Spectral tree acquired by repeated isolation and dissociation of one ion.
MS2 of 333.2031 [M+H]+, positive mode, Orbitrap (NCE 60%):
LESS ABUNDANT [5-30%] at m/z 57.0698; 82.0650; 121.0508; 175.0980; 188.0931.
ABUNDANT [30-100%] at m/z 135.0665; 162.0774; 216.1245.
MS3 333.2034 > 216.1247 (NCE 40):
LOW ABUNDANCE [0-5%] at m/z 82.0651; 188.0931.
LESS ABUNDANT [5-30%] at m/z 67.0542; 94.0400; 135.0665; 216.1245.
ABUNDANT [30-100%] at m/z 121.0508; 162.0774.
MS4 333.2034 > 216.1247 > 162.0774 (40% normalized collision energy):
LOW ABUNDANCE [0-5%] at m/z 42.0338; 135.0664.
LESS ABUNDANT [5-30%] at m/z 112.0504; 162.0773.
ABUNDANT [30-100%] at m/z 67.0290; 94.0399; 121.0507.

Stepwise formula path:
C16H25N6O2+ -(C5H11NO2)-> C11H14N5+ -(C4H6)-> C7H8N5+
- What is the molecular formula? C16H24N6O2
- What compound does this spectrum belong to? tert-butyl n-(1-{3-methyl-[1,2,4]triazolo[4,3-a]pyrazin-8-yl}piperidin-4-yl)carbamate
- Any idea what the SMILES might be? Cc1nnc2c(N3CCC(NC(=O)OC(C)(C)C)CC3)nccn12
